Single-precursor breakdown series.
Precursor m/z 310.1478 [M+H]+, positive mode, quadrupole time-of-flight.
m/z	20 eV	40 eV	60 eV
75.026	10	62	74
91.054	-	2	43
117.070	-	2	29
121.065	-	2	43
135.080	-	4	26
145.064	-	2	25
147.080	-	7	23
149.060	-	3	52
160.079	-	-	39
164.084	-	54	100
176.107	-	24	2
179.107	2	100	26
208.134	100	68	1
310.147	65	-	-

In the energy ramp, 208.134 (C12H18NO2+) starts as the base peak and 164.084 (C10H12O2+) ends as it.
FORMULA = C16H23NO3S
SMILES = COc1cc2c(cc1OC)CCN(C(=O)C(C)SC)CC2
